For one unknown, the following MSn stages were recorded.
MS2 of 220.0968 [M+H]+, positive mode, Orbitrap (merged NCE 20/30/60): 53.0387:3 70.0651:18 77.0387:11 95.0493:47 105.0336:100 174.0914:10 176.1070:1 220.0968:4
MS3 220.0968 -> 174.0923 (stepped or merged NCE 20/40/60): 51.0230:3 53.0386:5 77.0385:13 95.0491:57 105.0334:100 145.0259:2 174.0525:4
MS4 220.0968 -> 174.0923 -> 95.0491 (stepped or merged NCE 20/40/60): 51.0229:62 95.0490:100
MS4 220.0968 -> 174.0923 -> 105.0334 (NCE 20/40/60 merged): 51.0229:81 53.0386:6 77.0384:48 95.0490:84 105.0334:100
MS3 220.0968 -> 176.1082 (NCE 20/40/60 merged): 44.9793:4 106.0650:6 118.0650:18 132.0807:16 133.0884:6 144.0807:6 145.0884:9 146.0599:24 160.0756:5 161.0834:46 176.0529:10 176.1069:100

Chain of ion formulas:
C12H14NO3+ -(CH2O2)-> C11H12NO+ -(C4H7N)-> C7H5O+
C12H14NO3+ -(CO2)-> C11H14NO+
Formula: C12H13NO3
Smiles: c1(C(=O)N2CCCC2C(=O)O)ccccc1
